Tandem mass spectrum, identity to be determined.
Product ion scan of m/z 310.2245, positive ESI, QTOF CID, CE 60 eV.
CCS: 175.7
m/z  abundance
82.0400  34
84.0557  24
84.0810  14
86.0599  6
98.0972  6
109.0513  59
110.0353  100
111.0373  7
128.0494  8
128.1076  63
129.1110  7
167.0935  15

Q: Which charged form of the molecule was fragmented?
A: [M+H]+
Q: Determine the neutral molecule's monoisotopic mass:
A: 309.2165
Q: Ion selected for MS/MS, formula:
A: C15H28N5O2+
Q: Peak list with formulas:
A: 128.1076 C7H14NO+, 110.0353 C4H4N3O+, 109.0513 C4H5N4+
Q: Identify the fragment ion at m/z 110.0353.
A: C4H4N3O+
Q: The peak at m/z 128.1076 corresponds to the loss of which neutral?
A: C8H14N4O
Q: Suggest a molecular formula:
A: C15H27N5O2
Q: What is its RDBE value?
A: 5
Q: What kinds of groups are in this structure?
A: tertiary amine, urea, morpholine, pyrazole
Q: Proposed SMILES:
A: CC(CN1CCOCC1)NC(=O)Nc1ccnn1C(C)(C)C
